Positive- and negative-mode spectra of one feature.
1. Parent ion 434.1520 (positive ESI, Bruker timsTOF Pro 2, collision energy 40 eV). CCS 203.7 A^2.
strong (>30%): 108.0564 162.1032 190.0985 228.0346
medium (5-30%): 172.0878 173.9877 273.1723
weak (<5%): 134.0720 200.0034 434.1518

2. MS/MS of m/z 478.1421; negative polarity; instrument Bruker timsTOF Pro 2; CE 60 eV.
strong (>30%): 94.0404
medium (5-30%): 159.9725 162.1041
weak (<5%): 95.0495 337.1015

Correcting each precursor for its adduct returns 433.1447 from 434.1520 as [M+H]+; 433.1439 from 478.1421 as [M+HCOO]-.
- Elemental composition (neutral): C21H25Cl2N5O
- Can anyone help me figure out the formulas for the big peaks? from the [M+HCOO]- precursor, 162.1041 C9H12N3-; 159.9725 C6H4Cl2N-; 94.0404 C4H4N3-
- Output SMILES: O=C(NC1CCCN(c2ccc(Cl)cc2Cl)C1)C1CCN(c2cnccn2)CC1
